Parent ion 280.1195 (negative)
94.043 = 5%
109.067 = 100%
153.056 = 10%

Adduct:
[M-H]-
So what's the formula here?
C14H19NO5
Fragment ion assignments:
109.067 C7H9O-; 94.043 C6H6O-
Structure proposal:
CC(C)c1occc1C(=O)N1CCOC(CC(=O)O)C1
MS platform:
Bruker timsTOF Pro 2
Energy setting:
40 eV
Collision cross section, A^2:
170.9
